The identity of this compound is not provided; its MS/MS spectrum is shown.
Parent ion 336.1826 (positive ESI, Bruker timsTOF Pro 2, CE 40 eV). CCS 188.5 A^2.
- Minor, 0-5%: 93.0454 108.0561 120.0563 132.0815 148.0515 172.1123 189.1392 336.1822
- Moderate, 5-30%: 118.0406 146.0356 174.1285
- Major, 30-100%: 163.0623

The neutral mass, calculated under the [M+H]+ assumption, is 336.1826 - 1.0073 = 335.1753 Da.
Filtering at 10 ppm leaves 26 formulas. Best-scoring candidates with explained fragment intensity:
C16H22FN5O2 -1.3 ppm, 100%
C19H21N5O +2.1 ppm, 100%
C14H21F4N5 +6.0 ppm, 86%
C16H25N5OS -7.9 ppm, 100%
Result: C19H21N5O (+2.1 ppm, RDBE 12). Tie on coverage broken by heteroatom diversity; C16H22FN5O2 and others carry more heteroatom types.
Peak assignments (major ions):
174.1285 C12H16N+, loss of C7H6N4O
163.0623 C7H7N4O+, loss of C12H15N
146.0356 C7H4N3O+, loss of C12H18N2
120.0563 C6H6N3+, loss of C13H16N2O
118.0406 C6H4N3+, loss of C13H18N2O
Match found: C19H21N5O / CC(NC(=O)c1ccc2nncn2c1)c1cccc(N2CCCC2)c1
Caveat: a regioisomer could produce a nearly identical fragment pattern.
